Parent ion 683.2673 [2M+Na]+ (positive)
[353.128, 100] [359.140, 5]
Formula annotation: C18H19FN2O3
Annotate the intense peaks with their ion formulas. 353.128 C18H19FN2NaO3+
MS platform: Bruker timsTOF Pro 2
Energy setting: 40 eV
Collision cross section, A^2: 263.6
